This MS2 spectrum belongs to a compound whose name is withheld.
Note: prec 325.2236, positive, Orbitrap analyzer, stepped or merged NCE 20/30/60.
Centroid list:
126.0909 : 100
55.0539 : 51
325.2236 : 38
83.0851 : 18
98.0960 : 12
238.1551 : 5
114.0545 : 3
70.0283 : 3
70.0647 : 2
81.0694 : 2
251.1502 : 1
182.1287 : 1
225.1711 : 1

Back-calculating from [M+H]+, 325.2236 - 1.0073 yields a neutral mass of 324.2163 Da.
Considering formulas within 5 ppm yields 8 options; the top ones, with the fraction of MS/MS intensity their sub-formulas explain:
C16H28N4O3 +0.6 ppm, 100%
C14H30F2N4S +1.2 ppm, 46%
C9H28N10OS -1.6 ppm, 97%
C10H29N8O2P +3.7 ppm, 99%
The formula C16H28N4O3 best accounts for the observed fragments, at +0.6 ppm and RDBE 5.
So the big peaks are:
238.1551 C12H20N3O2+, loss of morpholine (C4H9NO)
126.0909 C7H12NO+, loss of C9H17N3O2
98.0960 C6H12N+, loss of C10H17N3O3
83.0851 C6H11+, loss of C10H18N4O3
55.0539 C4H7+, loss of C12H22N4O3
We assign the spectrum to 1-{[4-(4-morpholinylcarbonyl)-1-piperazinyl]carbonyl}azepane, formula C16H28N4O3, SMILES O=C(N1CCCCCC1)N1CCN(C(=O)N2CCOCC2)CC1.
